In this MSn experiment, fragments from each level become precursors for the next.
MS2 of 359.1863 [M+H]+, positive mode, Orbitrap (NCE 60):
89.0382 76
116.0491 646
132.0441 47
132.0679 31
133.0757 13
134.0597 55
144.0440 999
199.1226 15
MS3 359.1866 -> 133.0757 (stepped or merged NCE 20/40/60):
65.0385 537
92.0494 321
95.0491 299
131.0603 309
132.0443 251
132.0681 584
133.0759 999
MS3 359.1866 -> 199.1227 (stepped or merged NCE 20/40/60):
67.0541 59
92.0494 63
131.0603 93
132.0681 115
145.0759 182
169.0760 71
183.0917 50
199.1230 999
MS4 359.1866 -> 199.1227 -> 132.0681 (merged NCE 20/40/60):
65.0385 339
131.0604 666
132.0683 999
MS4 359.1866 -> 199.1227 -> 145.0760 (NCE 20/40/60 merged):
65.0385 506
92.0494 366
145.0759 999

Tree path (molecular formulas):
C22H23N4O+ -(C14H14N2O)-> C8H9N2+
C22H23N4O+ -(C9H8N2O)-> C13H15N2+ -(C5H7)-> C8H8N2+
C22H23N4O+ -(C9H8N2O)-> C13H15N2+ -(C4H6)-> C9H9N2+
- Chemical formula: C22H22N4O
- Assigned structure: Cc1cc(C#N)ccc1C(=O)N1CCC(Cc2nc3ccccc3[nH]2)CC1
